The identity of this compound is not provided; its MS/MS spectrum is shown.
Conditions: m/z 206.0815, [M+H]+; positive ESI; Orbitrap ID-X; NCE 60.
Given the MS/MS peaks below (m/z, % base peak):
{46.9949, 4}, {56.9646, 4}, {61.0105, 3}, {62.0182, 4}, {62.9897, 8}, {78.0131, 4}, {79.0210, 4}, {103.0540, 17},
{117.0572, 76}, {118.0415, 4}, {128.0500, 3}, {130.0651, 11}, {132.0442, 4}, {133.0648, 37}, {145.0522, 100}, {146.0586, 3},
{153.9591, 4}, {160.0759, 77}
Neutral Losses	CH2O2 (formic acid (or H2O + CO)) to 160.0759; C3H6O2 (C3H6O2 (methyl acetate or propionic acid)) to 132.0442
Diagnostic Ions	130.0651 = indolylmethyl (quinolinium)
Formula	C11H11NO3
Rdbe	7
Name	5-Methoxyindole-3-acetic acid
Smiles	C(=O)(O)Cc1c[nH]c2ccc(OC)cc12
Reported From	Solanum lycopersicum
